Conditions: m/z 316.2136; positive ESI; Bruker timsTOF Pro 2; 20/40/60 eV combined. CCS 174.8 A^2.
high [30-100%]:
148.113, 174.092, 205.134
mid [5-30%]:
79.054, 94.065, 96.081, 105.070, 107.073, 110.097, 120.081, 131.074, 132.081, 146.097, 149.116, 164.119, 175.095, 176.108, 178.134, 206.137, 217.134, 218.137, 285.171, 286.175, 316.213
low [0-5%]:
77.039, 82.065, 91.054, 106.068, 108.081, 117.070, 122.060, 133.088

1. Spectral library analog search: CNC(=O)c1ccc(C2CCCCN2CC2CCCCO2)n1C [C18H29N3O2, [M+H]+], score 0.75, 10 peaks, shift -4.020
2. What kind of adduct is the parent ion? [M+H]+
3. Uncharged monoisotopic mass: 315.2059
4. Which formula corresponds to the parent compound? C17H25N5O
5. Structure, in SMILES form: CNC(=O)c1ccc(C2CCCCN2CCn2cccn2)n1C
